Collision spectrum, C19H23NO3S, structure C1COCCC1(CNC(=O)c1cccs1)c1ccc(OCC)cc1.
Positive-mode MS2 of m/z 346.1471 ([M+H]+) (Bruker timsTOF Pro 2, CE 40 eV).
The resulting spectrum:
m/z (Th) | RA
:-: | :-:
97.065 | 184
107.050 | 427
110.991 | 1000
117.070 | 73
127.055 | 117
128.017 | 202
132.058 | 72
135.081 | 214
144.058 | 100
145.065 | 669
147.081 | 240
158.073 | 94
161.096 | 99
173.097 | 458
175.111 | 72
201.128 | 103
CCS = 183.6
